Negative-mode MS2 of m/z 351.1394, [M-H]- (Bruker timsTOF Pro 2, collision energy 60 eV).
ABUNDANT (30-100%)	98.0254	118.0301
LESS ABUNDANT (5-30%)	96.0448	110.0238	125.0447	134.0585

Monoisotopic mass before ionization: 352.1457. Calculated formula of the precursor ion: C17H23N2O4S-. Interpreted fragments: 118.0301 C7H4NO-; 110.0238 C5H4NO2-; 98.0254 C4H4NO2-; 96.0448 C5H6NO-. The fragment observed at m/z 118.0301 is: C7H4NO-. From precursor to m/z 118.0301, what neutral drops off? C10H19NO3S. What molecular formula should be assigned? C17H24N2O4S. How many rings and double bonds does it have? 7. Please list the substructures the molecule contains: amide; lactam; methoxy; benzene ring. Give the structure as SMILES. COc1ccc(CN2CC(C(=O)NC(C)CS(C)=O)CC2=O)cc1.
